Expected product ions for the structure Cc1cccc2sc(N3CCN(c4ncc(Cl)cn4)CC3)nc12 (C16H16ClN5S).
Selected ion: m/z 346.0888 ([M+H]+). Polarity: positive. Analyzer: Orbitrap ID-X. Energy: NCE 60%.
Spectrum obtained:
114.011 11
123.026 9
125.015 5
129.021 14
130.017 5 C4H5ClN3+
138.037 4
140.001 3 C5H3ClN3+
150.037 23 C8H8NS+
154.017 4 C6H5ClN3+
156.032 100 C6H7ClN3+
164.053 22
167.025 4 C7H6ClN3+
182.048 28 C8H9ClN3+
191.064 84 C10H11N2S+
